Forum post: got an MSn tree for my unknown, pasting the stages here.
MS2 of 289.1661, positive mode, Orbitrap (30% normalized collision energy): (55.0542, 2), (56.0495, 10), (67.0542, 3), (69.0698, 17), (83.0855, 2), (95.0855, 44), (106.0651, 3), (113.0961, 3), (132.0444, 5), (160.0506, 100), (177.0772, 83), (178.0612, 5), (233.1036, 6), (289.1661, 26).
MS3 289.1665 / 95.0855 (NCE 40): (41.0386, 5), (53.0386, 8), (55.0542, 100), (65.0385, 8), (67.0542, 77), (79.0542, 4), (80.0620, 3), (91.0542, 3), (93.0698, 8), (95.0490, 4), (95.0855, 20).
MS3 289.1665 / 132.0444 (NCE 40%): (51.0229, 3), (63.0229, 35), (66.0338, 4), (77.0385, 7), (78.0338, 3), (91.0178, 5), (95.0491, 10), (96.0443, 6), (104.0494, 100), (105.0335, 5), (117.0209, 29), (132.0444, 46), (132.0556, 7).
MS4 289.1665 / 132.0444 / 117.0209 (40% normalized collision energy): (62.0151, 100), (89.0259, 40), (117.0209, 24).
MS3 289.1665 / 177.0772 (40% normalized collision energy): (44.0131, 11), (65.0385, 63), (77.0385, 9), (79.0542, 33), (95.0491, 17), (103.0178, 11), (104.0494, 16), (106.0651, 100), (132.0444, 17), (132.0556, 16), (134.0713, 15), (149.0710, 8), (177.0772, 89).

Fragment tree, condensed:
C15H21N4O2+, minus C8H10N4O2 gives C7H11+
C15H21N4O2+, minus C7H12O gives C8H9N4O+
By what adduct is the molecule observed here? [M+H]+. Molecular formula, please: C15H20N4O2. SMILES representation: Cn1nnc2cc(C(=O)NC3CCOC(C)(C)C3)ccc21.
